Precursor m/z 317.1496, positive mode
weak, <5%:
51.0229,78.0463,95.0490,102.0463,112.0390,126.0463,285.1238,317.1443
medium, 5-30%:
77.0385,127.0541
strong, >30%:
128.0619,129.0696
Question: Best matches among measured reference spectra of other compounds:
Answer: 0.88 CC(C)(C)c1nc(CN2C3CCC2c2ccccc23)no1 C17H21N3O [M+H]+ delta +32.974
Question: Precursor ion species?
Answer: [M+H]+
Question: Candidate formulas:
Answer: C17H20N2O4 (+0.1 ppm), C8H22FN6O4P (-0.3 ppm), C15H22F2N2OS (+0.7 ppm), C14H21FN2O5 (-3.6 ppm), C18H21FN2S (+4.4 ppm); 22 CHNOPSFCl formulas within 5 ppm
Question: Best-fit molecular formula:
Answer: C17H20N2O4
Question: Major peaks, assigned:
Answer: 129.0696 C10H9+; 128.0619 C10H8+; 127.0541 C10H7+; 77.0385 C6H5+; 51.0229 C4H3+
Question: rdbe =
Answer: 9
Question: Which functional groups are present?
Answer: amide, imide, methoxy, benzene ring
Question: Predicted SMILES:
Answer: COC1(CNC(=O)CN2C(=O)CCC2=O)Cc2ccccc2C1
Question: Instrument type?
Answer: Orbitrap ID-X, MSn scans merged into one pseudo-MS2
Question: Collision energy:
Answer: merged NCE 15/20/40/60
